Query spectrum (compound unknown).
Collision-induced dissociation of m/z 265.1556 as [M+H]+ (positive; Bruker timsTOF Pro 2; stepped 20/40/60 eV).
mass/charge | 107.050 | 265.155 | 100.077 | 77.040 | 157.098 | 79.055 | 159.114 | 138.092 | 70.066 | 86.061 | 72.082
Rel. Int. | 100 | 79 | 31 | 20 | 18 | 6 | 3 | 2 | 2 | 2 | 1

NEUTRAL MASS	264.1474
PRECURSOR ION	C14H21N2O3+
FRAGMENTS	157.098 C7H13N2O2+; 107.050 C7H7O+; 100.077 C5H10NO+; 79.055 C6H7+; 77.040 C6H5+
DIAGNOSTIC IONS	100.077 = methylene-morpholinium; 77.040 = phenyl
FORMULA	C14H20N2O3
RDBE	6
GROUPS	amide; phenol; tertiary amine; benzene ring; morpholine
SMILES	CN1CCOC(C(=O)N(C)Cc2cccc(O)c2)C1
